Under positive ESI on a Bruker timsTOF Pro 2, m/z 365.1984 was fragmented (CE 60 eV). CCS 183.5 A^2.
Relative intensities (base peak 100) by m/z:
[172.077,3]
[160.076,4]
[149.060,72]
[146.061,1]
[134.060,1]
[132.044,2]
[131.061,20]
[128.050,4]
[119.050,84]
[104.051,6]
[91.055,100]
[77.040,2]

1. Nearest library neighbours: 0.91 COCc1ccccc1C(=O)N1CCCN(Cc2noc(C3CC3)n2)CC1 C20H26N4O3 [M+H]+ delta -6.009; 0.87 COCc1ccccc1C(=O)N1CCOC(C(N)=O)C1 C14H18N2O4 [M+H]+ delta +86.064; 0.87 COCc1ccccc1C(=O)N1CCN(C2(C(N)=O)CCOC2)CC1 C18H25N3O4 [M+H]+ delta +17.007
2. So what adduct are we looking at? [M+H]+
3. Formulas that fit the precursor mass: C21H24N4O2 (+3.3 ppm), C18H34ClO3P (-6.3 ppm), C11H28N10S2 (-7.9 ppm); 46 CHNOPSFCl formulas within 10 ppm
4. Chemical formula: C21H24N4O2
5. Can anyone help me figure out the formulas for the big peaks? 149.060 C9H9O2+, 131.061 C8H7N2+, 119.050 C8H7O+, 104.051 C7H6N+, 91.055 C7H7+
6. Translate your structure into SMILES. COCc1ccccc1C(=O)N1CCN(Cc2nc3ccccc3[nH]2)CC1
